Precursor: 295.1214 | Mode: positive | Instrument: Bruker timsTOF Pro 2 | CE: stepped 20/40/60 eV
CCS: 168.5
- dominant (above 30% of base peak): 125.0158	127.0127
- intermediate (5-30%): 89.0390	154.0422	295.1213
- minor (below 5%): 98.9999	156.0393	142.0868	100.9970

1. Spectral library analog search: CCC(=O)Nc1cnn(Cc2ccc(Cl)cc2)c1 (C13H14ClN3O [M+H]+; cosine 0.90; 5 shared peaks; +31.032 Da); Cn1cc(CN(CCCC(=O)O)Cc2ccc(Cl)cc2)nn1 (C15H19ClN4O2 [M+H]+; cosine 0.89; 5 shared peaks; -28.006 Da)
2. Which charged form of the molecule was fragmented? [M+H]+
3. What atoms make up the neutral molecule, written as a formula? C15H19ClN2O2
4. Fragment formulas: 154.0422 C8H9ClN+; 142.0868 C7H12NO2+; 125.0158 C7H6Cl+; 89.0390 C7H5+
5. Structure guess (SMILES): C1(C(=O)NC(C)C)CC(=O)N(Cc2ccccc2Cl)C1
